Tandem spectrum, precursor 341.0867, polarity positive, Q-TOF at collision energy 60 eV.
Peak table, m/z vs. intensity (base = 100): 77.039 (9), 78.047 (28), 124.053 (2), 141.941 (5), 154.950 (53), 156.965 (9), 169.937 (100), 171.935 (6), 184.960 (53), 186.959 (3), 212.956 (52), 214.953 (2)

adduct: [M+H]+
neutral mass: 340.0786
precursor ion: C15H22BrN2O2+
fragments: 212.956 C8H6BrO2+, 184.960 C7H6BrO+, 169.937 C6H3BrO+, 156.965 C6H6Br+, 154.950 C6H4Br+, 141.941 C5H3Br+, 78.047 C6H6+, 77.039 C6H5+
diagnostic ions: 77.039 = phenyl
formula: C15H21BrN2O2
rdbe: 6
groups: amide; methoxy; primary amine; benzene ring; piperidine; aryl bromide
name: 1-[1-(2-bromo-5-methoxybenzoyl)piperidin-3-yl]ethan-1-amine
smiles: COc1ccc(Br)c(C(=O)N2CCCC(C(C)N)C2)c1
